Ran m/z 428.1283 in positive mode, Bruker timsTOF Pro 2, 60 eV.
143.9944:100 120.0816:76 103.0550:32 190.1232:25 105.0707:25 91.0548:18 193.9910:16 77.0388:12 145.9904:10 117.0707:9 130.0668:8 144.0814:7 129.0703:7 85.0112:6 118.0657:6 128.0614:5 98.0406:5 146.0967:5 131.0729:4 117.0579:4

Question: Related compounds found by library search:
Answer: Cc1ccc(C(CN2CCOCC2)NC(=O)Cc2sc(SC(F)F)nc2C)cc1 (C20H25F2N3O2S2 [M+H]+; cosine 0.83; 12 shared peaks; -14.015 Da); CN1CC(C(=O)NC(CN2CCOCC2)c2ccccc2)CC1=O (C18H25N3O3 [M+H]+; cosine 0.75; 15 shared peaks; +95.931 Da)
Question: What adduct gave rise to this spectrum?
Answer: [M+H]+
Question: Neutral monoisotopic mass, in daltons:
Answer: 427.1200
Question: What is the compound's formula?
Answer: C19H23F2N3O2S2
Question: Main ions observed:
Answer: 193.9910 C6H6F2NS2+, 190.1232 C12H16NO+, 146.0967 C10H12N+, 131.0729 C9H9N+, 129.0703 C10H9+, 118.0657 C8H8N+, 77.0388 C6H5+
Question: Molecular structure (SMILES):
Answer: Cc1nc(SC(F)F)sc1CC(=O)NC(CN1CCOCC1)c1ccccc1
Question: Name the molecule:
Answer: 2-{2-[(difluoromethyl)sulfanyl]-4-methyl-1,3-thiazol-5-yl}-N-[2-(morpholin-4-yl)-1-phenylethyl]acetamide
